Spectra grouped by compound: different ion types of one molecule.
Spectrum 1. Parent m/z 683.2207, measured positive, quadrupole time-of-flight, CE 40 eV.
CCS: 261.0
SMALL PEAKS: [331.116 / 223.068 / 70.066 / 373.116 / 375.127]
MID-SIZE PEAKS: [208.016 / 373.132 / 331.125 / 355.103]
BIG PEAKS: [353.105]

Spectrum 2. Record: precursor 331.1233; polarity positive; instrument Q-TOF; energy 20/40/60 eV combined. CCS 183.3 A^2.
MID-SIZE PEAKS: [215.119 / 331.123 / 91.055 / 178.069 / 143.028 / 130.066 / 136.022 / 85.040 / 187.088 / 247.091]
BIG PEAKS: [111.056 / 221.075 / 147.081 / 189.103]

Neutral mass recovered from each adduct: 330.1157 from 683.2207 as [2M+Na]+; 330.1160 from 331.1233 as [M+H]+.
Formula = C16H18N4O2S
Fragments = from the [2M+Na]+ precursor, 353.105 C16H18N4NaO2S+
Smiles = Cc1nnc(C(C)Sc2nnc(-c3ccc(C(C)C)cc3)o2)o1
